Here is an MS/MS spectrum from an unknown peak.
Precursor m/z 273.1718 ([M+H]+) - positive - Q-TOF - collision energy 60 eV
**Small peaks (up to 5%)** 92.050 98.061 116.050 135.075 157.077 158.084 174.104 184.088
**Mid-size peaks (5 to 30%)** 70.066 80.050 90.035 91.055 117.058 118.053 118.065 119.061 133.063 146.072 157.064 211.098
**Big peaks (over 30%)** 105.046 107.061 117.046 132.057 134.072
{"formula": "C15H20N4O", "groups": "amide; secondary amine; benzene ring; pyrrolidine; pyrazole", "smiles": "CC(C)n1cc2cc(NC(=O)C3CCNC3)ccc2n1"}
